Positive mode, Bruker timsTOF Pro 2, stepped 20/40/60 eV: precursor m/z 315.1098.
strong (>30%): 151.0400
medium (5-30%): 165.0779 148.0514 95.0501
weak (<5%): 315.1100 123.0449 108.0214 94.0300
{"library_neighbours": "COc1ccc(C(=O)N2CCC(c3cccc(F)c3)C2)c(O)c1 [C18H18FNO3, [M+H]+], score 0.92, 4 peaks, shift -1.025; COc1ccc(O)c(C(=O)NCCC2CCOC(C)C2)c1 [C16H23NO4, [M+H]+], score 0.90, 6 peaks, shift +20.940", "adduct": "[M+H]+", "neutral_mass": "314.1015", "formula": "C15H14N4O4", "fragments": "165.0779 C7H9N4O+, 151.0400 C8H7O3+, 148.0514 C7H6N3O+, 95.0501 C6H7O+", "smiles": "COc1ccc(C(=O)NCc2nc(-c3ccco3)n[nH]2)c(O)c1"}
